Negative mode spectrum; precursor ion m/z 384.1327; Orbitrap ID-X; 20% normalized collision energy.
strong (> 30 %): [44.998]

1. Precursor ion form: [M+HCOO]-
2. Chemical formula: C16H22ClN3O3
3. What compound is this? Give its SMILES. Cc1cc(Cl)ccc1OC(C)C(=O)N1CCCN(C(N)=O)CC1
